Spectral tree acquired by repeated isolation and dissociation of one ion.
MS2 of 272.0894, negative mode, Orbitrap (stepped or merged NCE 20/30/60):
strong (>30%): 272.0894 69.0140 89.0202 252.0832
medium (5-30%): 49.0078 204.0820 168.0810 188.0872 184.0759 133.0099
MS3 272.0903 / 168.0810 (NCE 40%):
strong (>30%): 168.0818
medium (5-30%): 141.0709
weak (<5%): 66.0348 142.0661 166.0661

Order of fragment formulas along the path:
C13H13F3NO2-, minus CH3F3O2 gives C12H10N-
1. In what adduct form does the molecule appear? [M-H]-
2. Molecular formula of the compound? C13H14F3NO2
3. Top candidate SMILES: O=C(O)C1CN(Cc2ccccc2)CC1C(F)(F)F
